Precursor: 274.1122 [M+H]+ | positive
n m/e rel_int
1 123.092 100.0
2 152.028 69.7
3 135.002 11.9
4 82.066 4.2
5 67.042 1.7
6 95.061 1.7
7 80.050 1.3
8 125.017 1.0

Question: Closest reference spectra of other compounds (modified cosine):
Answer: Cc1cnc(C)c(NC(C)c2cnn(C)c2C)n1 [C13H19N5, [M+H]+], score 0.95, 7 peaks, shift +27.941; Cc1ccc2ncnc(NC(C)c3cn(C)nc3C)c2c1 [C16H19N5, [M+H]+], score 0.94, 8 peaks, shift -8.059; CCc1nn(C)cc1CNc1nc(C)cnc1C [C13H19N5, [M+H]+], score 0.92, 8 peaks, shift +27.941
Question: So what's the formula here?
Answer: C13H15N5S
Question: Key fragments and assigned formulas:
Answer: 152.028 C6H6N3S+, 135.002 C6H3N2S+, 123.092 C7H11N2+
Question: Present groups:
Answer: thiophene, pyrazole, pyrimidine
Question: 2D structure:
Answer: Cc1c(C(C)Nc2ncnc3sccc23)cnn1C
Question: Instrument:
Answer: Bruker timsTOF Pro 2
Question: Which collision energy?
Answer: 40 eV
Question: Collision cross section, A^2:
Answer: 167.7
